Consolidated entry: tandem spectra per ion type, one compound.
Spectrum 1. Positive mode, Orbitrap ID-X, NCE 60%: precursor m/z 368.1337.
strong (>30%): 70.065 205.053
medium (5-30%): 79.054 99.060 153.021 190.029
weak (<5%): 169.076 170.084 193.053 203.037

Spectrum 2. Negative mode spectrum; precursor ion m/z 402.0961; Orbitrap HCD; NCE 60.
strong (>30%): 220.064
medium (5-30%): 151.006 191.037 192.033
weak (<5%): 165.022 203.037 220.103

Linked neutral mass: 367.1264 from 368.1337 as [M+H]+, 367.1267 from 402.0961 as [M+Cl]-
Write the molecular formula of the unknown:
C18H20ClF2N3O
What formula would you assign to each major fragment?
from the [M+Cl]- precursor, 220.064 C11H11ClN3-, 192.033 C9H7ClN3-, 191.037 C10H8ClN2-, 151.006 C7H4ClN2-
Assigned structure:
O=C(C1CCC(F)(F)CC1)N1CCCC1c1nc2ccc(Cl)cc2[nH]1
